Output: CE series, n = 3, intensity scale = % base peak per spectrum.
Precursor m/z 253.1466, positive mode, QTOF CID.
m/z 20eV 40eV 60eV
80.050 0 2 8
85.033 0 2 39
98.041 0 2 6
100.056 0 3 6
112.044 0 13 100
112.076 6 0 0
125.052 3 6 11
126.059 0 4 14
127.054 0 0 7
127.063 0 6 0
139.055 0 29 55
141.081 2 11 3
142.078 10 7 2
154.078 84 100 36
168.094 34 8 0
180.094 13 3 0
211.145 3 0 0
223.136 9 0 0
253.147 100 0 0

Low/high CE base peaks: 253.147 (C12H18FN4O+) / 112.044 (C5H5FN2+).
Which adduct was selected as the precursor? [M+H]+. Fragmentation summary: 180.094 C9H11FN3+, 168.094 C8H11FN3+, 154.078 C7H9FN3+, 126.059 C6H7FN2+, 125.052 C6H6FN2+, 112.044 C5H5FN2+. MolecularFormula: C12H17FN4O. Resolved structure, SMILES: CCc1ncnc(N2CC(NC3COC3)C2)c1F. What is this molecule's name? 1-(6-ethyl-5-fluoropyrimidin-4-yl)-N-(oxetan-3-yl)azetidin-3-amine.
